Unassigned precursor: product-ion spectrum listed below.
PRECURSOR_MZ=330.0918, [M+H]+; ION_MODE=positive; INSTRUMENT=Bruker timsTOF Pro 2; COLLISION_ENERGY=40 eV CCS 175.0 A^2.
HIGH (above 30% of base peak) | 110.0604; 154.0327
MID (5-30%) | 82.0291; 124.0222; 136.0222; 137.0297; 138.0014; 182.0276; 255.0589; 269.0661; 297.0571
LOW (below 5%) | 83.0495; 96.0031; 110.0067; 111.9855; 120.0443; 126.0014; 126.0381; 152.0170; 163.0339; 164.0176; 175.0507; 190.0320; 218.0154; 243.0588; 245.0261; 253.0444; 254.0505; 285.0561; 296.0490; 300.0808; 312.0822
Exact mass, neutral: 329.0834
Which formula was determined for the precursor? C16H16N3O3S+
Which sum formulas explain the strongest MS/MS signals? 297.0571 C15H11N3O2S+, 253.0444 C14H9N2OS+, 154.0327 C7H8NOS+, 152.0170 C7H6NOS+, 138.0014 C6H4NOS+, 137.0297 C7H7NS+, 136.0222 C7H6NS+, 124.0222 C6H6NS+
What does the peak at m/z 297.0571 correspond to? C15H11N3O2S+
From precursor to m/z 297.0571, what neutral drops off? CH5O
Which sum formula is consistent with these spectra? C16H15N3O3S
RDBE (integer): 11
Detected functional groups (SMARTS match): methoxy, benzene ring, thiazole
Please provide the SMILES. COc1ccccc1-c1noc(-c2cnc(C3CCCO3)s2)n1
